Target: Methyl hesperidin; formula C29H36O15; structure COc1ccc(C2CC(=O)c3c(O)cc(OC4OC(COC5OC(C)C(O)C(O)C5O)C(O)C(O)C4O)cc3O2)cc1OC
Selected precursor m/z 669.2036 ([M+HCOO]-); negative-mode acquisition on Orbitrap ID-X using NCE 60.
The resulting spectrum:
107.0134 = 3% C6H3O2-
136.0158 = 8% C7H4O3-
151.0030 = 13% C7H3O4-
152.0106 = 14% C7H4O4-
164.0106 = 70% C8H4O4-
196.0016 = 3%
271.0627 = 3%
271.0974 = 5% C16H15O4-
273.0757 = 6% C15H13O5-
285.0389 = 8% C15H9O6-
299.0547 = 8% C16H11O6-
300.0628 = 24% C16H12O6-
315.0864 = 100% C17H15O6-
